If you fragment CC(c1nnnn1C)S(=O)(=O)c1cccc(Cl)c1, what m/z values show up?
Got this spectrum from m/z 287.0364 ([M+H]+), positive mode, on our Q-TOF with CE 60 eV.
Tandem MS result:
m/z 68.0502[100%] / 75.0230[7%] (C6H3+) / 77.0393[10%] (C6H5+) / 78.9406[3%] / 87.0006[8%] / 96.0026[4%] (C5H4S+) / 111.0001[23%] (C6H4Cl+) / 111.0673[3%] (C4H7N4+) / 112.0747[5%] / 130.9720[21%] (C5H4ClS+) / 158.9685[8%]
